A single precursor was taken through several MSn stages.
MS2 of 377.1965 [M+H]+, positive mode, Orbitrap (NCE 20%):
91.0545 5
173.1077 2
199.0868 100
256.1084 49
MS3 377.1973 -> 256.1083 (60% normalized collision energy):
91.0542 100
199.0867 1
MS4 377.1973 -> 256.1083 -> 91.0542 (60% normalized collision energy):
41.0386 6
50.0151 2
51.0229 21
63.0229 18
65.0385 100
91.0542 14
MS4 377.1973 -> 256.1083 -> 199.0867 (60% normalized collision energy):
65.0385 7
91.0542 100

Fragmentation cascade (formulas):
C22H25N4O2+ -(C8H11N)-> C14H14N3O2+ -(C7H7N3O2)-> C7H7+
C22H25N4O2+ -(C8H11N)-> C14H14N3O2+ -(C2H3NO)-> C12H11N2O+
Formula	C22H24N4O2
Smiles	O=C(NCC(=O)Nc1c(C)cccc1C)c1cnn(Cc2ccccc2)c1C
